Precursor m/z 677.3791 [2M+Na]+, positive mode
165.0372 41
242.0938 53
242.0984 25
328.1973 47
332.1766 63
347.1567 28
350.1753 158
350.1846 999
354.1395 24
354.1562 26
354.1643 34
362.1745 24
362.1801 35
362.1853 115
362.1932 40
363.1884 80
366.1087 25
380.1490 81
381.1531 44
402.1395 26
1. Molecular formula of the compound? C19H25N3O2
2. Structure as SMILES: CCOc1ccc(CCC(=O)Nc2c(C)cnn2CC2CC2)cc1
3. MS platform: Bruker timsTOF Pro 2
4. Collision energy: 20/40/60 eV combined
